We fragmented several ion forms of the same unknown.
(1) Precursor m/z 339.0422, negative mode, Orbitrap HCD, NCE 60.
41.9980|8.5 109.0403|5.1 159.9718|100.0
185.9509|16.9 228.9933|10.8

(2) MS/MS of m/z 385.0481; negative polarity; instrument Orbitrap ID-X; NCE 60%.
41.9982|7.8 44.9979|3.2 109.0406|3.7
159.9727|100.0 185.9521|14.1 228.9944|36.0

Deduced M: 340.0495 from 339.0422 as [M-H]-, 340.0499 from 385.0481 as [M+HCOO]-.
Formula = C14H14Cl2N4O2
Fragments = from the [M+HCOO]- precursor, 228.9944 C9H7Cl2N2O-, 185.9521 C7H2Cl2NO-, 159.9727 C6H4Cl2N-, 109.0406 C5H5N2O-, 41.9982 CNO-
Smiles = Clc1ccc(NC(=O)CN2CC(c3nc(C)no3)C2)cc1Cl
